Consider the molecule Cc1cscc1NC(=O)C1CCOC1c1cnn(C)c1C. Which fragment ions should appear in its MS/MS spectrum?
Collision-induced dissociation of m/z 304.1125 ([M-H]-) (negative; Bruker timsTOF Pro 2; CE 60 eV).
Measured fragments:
strong (>30%): 112.0236 [C5H6NS-]
medium (5-30%): 67.0191 [C4H3O-] 78.0344 [C5H4N-] 105.0461 [C6H5N2-] 110.0127 111.0154 [C5H5NS-] 131.0609 [C8H7N2-] 148.0273
weak (<5%): 85.0292 [C4H5O2-] 110.0065 [C5H4NS-] 138.0049 146.0471 [C8H6N2O-]
